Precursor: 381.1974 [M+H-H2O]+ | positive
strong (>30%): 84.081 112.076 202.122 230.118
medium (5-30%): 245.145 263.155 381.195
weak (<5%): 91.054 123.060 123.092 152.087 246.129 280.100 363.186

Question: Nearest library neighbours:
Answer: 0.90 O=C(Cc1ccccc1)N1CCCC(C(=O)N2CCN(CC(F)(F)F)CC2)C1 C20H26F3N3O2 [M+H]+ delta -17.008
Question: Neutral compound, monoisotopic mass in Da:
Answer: 398.2006
Question: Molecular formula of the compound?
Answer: C23H27FN2O3
Question: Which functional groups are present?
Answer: amide, alcohol, benzene ring, piperidine, aryl fluoride
Question: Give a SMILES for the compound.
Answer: CC(O)(CNC(=O)C1CCCN(C(=O)Cc2ccccc2)C1)c1ccc(F)cc1
Question: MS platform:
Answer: Orbitrap ID-X
Question: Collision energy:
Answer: NCE 30
